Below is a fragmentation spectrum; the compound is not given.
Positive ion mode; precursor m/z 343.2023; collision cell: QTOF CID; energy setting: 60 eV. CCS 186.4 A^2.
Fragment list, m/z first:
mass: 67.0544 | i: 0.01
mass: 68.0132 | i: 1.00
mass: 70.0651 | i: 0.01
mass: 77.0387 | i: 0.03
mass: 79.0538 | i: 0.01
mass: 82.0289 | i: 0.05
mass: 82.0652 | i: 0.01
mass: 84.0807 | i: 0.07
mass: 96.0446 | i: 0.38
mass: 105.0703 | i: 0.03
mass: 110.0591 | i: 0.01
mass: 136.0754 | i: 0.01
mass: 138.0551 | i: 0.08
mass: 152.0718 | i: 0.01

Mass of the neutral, [M+H]+ basis: 343.2023 - 1.0073 = 342.1950 Da
Mass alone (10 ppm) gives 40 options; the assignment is C20H26N2O3, error +2.0 ppm, RDBE 9.
Observed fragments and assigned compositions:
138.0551 C7H8NO2+, loss of C13H19NO
96.0446 C5H6NO+, loss of C15H21NO2
84.0807 C5H10N+, loss of C15H17NO3; tetrahydropyridinium (piperidine type)
82.0289 C4H4NO+, loss of C16H23NO2
68.0132 C3H2NO+, loss of C17H25NO2
Cleavage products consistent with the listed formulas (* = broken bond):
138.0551 *C(=O)c1c(CC)noc1C
84.0807 *C1CCN(*)CC1
82.0289 *c1noc(C)c1*
Record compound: 4-(2,6-dimethylphenoxy)-1-(3-ethyl-5-methyl-1,2-oxazole-4-carbonyl)piperidine [C20H26N2O3] CCc1noc(C)c1C(=O)N1CCC(Oc2c(C)cccc2C)CC1
